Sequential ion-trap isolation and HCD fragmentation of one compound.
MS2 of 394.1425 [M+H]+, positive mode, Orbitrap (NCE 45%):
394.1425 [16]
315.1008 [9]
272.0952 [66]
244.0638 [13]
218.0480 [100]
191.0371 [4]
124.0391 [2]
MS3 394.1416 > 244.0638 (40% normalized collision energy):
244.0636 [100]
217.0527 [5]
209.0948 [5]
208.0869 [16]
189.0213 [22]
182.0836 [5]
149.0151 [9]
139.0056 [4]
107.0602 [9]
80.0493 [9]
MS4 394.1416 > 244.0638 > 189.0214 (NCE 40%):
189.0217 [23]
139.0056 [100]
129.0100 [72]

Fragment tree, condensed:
C21H21ClN5O+ -(C8H10N2O)-> C13H11ClN3+ -(C3H5N)-> C10H6ClN2+
{"formula": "C21H20ClN5O", "name": "N-{1-[6-(2-chlorophenyl)pyridazin-3-yl]piperidin-4-yl}pyridine-2-carboxamide", "smiles": "O=C(NC1CCN(c2ccc(-c3ccccc3Cl)nn2)CC1)c1ccccn1"}
